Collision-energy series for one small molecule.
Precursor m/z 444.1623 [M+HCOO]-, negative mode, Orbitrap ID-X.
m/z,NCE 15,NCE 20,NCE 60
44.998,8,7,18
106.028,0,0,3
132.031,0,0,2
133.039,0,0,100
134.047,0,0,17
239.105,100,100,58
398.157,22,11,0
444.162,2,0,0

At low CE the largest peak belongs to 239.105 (C12H11N6-); by high CE, 133.039 (C5H3N5-) is largest.
FRAGMENTS: 398.157 C18H20N7O4-, 239.105 C12H11N6-, 134.047 C5H4N5-, 133.039 C5H3N5-
FORMULA: C18H21N7O4
CLASS: Nucleosides, nucleotides, and analogues / Purine nucleosides
SMILES: O=C(NC)C1OC(n2cnc3c(NCc4ccc(N)cc4)ncnc32)C(O)C1O
NAME: Ab-meca
